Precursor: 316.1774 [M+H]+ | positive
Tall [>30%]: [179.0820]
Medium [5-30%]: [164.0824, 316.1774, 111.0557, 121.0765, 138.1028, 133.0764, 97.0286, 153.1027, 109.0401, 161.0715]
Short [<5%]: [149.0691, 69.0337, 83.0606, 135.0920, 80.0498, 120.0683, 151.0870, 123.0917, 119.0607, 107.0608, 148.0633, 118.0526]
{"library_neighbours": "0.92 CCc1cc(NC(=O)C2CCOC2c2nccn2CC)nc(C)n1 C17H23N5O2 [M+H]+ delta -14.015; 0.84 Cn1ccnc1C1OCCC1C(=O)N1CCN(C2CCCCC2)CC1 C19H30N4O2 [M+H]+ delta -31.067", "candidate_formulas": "C13H22FN5O3 (-1.7 ppm), C16H21N5O2 (+1.9 ppm), C16H29NOS2 (+3.4 ppm), C8H26ClN9S (-6.1 ppm); 24 CHNOPSFCl formulas within 10 ppm", "formula": "C16H21N5O2", "smiles": "C(=O)(Nc1cc(CC)nc(C)n1)C1CCOC1c1nccn1C", "instrument": "Bruker timsTOF Pro 2", "collision_energy": "stepped 20/40/60 eV", "ccs": "175.7"}
